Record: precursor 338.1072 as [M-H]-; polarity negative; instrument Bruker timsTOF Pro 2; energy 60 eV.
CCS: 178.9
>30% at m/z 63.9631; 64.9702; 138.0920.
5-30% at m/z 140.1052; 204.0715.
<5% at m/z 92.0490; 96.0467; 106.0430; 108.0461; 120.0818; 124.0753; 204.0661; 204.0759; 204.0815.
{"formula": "C16H21NO5S", "fragments": "140.1052 C8H14NO-; 138.0920 C8H12NO-; 63.9631 O2S-", "smiles": "Cc1ccc(S(=O)(=O)N2CC3(CCC3)OCC2C)cc1C(=O)O"}
